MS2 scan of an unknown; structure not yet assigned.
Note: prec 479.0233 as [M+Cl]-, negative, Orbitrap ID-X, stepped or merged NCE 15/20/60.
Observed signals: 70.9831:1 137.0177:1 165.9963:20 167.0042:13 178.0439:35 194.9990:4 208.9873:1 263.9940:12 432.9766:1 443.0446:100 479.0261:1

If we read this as [M+Cl]-, the neutral should be 479.0233 - 34.9694 = 444.0539 Da.
Taking C17H15F3N4O3S2 from the 196 candidates at 5 ppm (+0.3 ppm error, RDBE 11).
Fragment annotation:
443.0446 C17H14F3N4O3S2-, loss of hydrogen chloride (ClH)
165.9963 C7H4NO2S-, loss of C10H11ClF3N3OS
Observed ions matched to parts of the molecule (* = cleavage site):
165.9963 *NCc1ccc(S(*)(=O)=O)cc1
The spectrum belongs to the C17H15F3N4O3S2 compound Cc1nnc2sc(C(=O)NCc3ccc(S(=O)(=O)C(F)(F)F)cc3)c(N)c2c1C.
